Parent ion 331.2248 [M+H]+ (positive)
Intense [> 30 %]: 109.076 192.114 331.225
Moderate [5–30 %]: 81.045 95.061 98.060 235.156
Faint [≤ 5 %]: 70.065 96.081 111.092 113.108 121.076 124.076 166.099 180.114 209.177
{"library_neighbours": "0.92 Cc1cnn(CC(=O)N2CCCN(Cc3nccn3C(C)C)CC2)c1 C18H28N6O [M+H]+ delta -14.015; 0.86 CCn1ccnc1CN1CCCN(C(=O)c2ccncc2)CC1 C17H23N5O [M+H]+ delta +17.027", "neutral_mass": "330.2168", "formula": "C17H26N6O", "fragments": "192.114 C10H14N3O+, 109.076 C6H9N2+, 81.045 C4H5N2+", "smiles": "N1(Cc2nccn2CC)CCCN(C(=O)C(C)n2cccn2)CC1", "instrument": "Bruker timsTOF Pro 2", "collision_energy": "stepped 20/40/60 eV", "ccs": "171.0"}
